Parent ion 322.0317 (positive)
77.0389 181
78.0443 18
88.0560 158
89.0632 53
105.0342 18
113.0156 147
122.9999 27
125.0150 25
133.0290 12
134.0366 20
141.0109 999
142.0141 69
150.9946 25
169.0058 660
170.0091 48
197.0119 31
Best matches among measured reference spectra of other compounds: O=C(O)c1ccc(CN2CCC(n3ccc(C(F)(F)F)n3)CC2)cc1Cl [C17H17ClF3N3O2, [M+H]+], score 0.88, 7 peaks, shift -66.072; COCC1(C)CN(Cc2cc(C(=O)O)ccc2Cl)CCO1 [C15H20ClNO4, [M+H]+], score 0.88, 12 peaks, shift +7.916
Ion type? [M+H]+
Determine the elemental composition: C12H13ClFNO4S
Assign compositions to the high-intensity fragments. 113.0156 C6H6Cl+, 88.0560 C4H7FN+, 77.0389 C6H5+
Structure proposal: Cc1c(Cl)cc(C(=O)O)cc1S(=O)(=O)N1CCC(F)C1
MS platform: Bruker timsTOF Pro 2
CE: 40 eV
CCS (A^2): 166.9
